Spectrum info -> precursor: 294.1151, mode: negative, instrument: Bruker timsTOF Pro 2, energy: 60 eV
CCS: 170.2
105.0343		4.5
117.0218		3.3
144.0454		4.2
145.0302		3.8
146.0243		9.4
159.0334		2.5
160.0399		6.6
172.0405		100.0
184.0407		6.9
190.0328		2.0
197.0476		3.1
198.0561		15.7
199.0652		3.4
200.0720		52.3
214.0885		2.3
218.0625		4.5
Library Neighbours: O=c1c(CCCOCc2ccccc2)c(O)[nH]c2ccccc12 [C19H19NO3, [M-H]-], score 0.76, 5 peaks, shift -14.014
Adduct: [M-H]-
Neutral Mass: 295.1220
Formula: C15H18FNO4
Fragments: 200.0720 C12H10NO2-; 172.0405 C10H6NO2-; 146.0243 C8H4NO2-
Smiles: C1CCC(C)C(C(=O)O)N1C(=O)c1ccc(OC)cc1F
